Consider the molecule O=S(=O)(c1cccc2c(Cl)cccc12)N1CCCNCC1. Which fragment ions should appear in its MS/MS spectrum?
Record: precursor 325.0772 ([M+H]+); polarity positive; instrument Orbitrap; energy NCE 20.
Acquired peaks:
STRONG, over 30%: [325.0771]
MEDIUM, 5 to 30%: [99.0913]
WEAK, up to 5%: [44.0493; 58.0648; 163.0531]
